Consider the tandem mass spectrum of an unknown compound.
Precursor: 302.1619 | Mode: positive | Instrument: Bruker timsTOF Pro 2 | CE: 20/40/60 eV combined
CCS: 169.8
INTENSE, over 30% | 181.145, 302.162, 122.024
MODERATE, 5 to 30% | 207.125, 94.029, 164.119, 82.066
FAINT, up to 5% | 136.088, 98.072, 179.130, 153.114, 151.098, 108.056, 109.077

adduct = [M+H]+
precursor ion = C15H20N5O2+
fragments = 207.125 C10H15N4O+, 181.145 C9H17N4+, 122.024 C6H4NO2+
formula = C15H19N5O2
rdbe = 9
groups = amide; pyridine; piperidine
name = 5-[4-(4-ethyl-4H-1,2,4-triazol-3-yl)piperidine-1-carbonyl]pyridin-2-ol
smiles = CCn1cnnc1C1CCN(C(=O)c2ccc(O)nc2)CC1
